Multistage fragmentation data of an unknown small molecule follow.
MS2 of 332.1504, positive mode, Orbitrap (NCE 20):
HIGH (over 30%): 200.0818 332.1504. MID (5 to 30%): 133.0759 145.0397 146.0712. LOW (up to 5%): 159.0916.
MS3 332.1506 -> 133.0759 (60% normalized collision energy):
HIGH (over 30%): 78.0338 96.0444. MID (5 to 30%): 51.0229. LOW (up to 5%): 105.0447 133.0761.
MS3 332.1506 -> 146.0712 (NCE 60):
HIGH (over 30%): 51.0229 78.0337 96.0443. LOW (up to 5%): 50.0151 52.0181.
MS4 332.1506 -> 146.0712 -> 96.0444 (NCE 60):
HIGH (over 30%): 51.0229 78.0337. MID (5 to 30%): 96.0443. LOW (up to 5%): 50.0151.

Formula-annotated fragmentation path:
C19H18N5O+ -(C11H9N3O)-> C8H9N2+
C19H18N5O+ -(C11H10N2O)-> C8H8N3+
{"adduct": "[M+H]+", "formula": "C19H17N5O", "smiles": "Cc1nc2ccccc2n1C1CN(c2cc(=O)n3ccccc3n2)C1"}
